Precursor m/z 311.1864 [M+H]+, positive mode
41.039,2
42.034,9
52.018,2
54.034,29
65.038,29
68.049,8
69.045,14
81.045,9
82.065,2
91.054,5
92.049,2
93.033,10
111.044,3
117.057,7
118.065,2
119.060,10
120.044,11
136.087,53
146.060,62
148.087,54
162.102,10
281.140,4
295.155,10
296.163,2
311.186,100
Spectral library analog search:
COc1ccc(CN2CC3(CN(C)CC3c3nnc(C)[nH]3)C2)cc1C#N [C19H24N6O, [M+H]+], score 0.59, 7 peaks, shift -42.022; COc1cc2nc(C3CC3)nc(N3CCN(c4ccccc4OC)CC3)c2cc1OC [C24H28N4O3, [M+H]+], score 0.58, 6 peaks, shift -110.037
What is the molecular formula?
C18H22N4O
Ion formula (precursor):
C18H23N4O+
Major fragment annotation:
148.087 C8H10N3+, 146.060 C9H8NO+, 136.087 C7H10N3+
Connectivity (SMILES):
c1cc(N2CCN(c3ccccc3OC)CC2)nc(C2CC2)n1
Instrument:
Orbitrap ID-X, MSn scans merged into one pseudo-MS2
CE:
merged NCE 20/40/45/60
